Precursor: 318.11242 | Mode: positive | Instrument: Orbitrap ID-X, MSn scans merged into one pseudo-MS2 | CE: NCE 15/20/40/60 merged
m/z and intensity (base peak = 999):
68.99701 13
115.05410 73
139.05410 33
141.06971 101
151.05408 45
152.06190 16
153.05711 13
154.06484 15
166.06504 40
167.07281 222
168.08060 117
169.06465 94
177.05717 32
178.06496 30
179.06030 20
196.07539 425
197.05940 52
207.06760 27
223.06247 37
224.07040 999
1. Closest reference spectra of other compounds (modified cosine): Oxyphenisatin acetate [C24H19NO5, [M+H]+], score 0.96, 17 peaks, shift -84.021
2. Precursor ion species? [M+H]+
3. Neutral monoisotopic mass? 317.1052
4. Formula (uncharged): C20H15NO3
5. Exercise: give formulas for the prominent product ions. 224.07040 C14H10NO2+; 197.05940 C13H9O2+; 196.07539 C13H10NO+; 169.06465 C12H9O+; 168.08060 C12H10N+; 167.07281 C12H9N+; 166.06504 C12H8N+; 151.05408 C12H7+
6. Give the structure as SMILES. O=C1Nc2ccccc2C1(c1ccc(O)cc1)c1ccc(O)cc1
7. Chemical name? Oxyphenisatin
